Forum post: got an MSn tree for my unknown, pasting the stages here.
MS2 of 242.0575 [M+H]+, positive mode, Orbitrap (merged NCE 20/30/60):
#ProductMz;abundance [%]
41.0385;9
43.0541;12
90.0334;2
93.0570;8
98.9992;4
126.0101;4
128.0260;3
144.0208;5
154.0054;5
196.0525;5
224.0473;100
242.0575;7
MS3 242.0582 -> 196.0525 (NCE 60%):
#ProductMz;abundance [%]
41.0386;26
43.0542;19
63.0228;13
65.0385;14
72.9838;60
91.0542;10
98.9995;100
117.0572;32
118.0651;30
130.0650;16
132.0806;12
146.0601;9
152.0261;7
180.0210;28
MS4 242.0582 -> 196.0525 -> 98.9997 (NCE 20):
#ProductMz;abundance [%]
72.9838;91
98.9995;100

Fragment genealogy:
C11H13ClNO3+ -(CH2O2)-> C10H11ClNO+
Q: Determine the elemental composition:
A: C11H12ClNO3
Q: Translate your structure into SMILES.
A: C(C)(C)C(=O)Nc1ccc(Cl)c(C(=O)O)c1
